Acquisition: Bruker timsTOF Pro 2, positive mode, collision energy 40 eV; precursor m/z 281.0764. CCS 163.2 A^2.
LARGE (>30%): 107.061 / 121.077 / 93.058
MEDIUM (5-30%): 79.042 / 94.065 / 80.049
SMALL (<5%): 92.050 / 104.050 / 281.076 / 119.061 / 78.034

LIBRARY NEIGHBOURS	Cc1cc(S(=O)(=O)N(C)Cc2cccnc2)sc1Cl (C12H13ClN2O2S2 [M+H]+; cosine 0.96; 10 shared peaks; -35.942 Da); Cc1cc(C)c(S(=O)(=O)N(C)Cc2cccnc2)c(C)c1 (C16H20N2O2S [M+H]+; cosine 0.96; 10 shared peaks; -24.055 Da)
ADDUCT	[M+H]+
FORMULA	C13H13FN2O2S
FRAGMENTS	94.065 C6H8N+; 93.058 C6H7N+; 92.050 C6H6N+; 80.049 C5H6N+; 79.042 C5H5N+
SMILES	c1cc(S(=O)(=O)N(C)Cc2cccnc2)ccc1F
